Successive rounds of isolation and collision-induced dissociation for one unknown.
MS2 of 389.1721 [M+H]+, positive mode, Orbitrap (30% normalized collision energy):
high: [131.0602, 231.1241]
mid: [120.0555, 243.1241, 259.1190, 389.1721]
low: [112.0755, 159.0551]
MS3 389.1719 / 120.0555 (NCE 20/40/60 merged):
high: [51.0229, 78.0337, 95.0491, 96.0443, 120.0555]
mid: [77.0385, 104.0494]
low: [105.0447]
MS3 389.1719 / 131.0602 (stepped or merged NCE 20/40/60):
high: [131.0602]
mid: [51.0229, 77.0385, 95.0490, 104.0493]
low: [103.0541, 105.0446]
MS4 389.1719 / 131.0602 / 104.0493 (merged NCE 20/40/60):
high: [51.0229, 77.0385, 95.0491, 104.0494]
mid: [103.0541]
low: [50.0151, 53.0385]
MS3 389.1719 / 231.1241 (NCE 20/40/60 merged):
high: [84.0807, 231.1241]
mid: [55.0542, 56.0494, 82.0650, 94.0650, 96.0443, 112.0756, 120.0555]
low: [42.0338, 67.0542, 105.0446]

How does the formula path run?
C21H21N6O2+, minus C15H15N3O2 gives C6H6N3+
C21H21N6O2+, minus C13H14N4O2 gives C8H7N2+, minus CHN gives C7H6N+
C21H21N6O2+, minus C9H6N2O gives C12H15N4O+
- Formula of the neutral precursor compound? C21H20N6O2
- Proposed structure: O=C(Cn1ncc2ccccc21)N1CCC(c2nc(-c3ccccn3)no2)CC1
